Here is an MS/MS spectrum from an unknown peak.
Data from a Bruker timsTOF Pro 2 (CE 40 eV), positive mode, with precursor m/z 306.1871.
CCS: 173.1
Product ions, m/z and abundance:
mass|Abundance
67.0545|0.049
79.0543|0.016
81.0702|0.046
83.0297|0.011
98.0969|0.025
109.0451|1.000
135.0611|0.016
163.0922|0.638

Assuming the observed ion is [M+H]+, M is 306.1871 - 1.0073 = 305.1798 Da.
The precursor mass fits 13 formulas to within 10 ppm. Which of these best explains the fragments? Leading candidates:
C11H24FN7S +0.1 ppm, 64%
C18H24FNO2 +2.3 ppm, 100%
C10H23N7O4 -4.4 ppm, 44%
C11H21F2N7O +7.4 ppm, 65%
C13H22F3N5 -9.5 ppm, 64%
Record: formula C18H24FNO2; mass accuracy +2.3 ppm; RDBE 7; chosen by fragment support.
What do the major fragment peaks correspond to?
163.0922 C11H12F+, loss of C7H13NO2
109.0451 C7H6F+, loss of C11H19NO2; fluorobenzyl
81.0702 C6H9+, loss of C12H16FNO2
67.0545 C5H7+, loss of C13H18FNO2
Possible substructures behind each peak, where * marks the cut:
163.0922 *C1(c2cccc(F)c2)CCCC1
81.0702 *CC1CCCC1*
Answer: C18H24FNO2, O=C(NCC1CCCC1O)C1(c2cccc(F)c2)CCCC1
